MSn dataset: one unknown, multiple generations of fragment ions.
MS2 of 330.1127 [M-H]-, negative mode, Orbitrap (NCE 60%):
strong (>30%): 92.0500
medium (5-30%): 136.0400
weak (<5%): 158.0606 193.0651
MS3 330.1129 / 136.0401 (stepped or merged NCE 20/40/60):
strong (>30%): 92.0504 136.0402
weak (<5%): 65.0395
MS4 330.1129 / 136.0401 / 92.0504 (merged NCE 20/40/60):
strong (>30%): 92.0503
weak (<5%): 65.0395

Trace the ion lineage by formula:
C21H16NO3-, minus C14H10O gives C7H6NO2-, minus CO2 gives C6H6N-
- Neutral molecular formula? C21H17NO3
- What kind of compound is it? Benzene and substituted derivatives / Benzoic acids and derivatives
- Inferred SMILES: c1cccc2cc(C(C)=CC(=O)Nc3ccccc3C(=O)O)ccc12
